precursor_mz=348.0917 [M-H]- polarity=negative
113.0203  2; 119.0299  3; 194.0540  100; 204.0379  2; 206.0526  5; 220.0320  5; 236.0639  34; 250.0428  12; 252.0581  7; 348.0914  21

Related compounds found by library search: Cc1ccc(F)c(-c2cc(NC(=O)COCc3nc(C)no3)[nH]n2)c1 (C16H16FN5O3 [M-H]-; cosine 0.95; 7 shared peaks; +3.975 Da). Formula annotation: C15H13F2N5O3. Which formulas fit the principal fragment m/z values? 236.0639 C11H8F2N3O-; 206.0526 C10H6F2N3-; 194.0540 C9H6F2N3-. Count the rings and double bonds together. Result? 11. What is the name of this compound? N-[3-(2,3-difluorophenyl)-1H-pyrazol-5-yl]-2-[(3-methyl-1,2,4-oxadiazol-5-yl)methoxy]acetamide. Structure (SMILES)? Cc1noc(COCC(=O)Nc2cc(-c3cccc(F)c3F)n[nH]2)n1. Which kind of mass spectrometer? Bruker timsTOF Pro 2. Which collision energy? stepped 20/40/60 eV. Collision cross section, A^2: 196.4.
